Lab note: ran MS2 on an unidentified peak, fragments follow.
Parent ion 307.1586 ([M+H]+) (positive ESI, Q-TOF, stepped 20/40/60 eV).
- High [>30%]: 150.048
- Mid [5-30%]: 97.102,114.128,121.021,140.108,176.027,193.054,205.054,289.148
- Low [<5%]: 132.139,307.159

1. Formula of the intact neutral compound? C12H20F2N4O3
2. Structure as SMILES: CCC(CC)C(O)CNC(=O)NCc1nc(C(F)F)no1
